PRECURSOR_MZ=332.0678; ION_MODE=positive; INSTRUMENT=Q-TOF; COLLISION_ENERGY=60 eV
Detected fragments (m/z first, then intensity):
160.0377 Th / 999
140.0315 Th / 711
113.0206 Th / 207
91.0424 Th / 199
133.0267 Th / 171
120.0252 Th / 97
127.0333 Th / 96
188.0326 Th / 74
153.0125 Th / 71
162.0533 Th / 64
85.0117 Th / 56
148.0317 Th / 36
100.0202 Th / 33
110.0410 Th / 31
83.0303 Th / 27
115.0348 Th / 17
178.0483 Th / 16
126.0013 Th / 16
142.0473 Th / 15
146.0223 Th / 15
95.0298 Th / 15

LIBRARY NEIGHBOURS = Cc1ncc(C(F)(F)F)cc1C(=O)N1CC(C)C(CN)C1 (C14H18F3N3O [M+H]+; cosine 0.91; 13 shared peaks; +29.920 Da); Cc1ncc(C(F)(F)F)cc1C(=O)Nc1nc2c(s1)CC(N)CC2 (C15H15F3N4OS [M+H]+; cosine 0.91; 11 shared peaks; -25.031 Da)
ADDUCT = [M+H]+
NEUTRAL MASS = 331.0602
FORMULA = C13H12F3N3O2S
FRAGMENTS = 188.0326 C8H5F3NO+, 162.0533 C7H7F3N+, 160.0377 C7H5F3N+
SMILES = Cc1ncc(C(F)(F)F)cc1C(=O)Nc1nc(CCO)cs1
